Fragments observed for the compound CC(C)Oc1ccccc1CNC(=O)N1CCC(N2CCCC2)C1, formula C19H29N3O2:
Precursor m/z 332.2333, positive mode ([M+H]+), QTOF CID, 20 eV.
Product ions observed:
107.050 23
149.097 66
167.119 6
182.130 8
289.228 9
332.234 100
CCS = 176.3
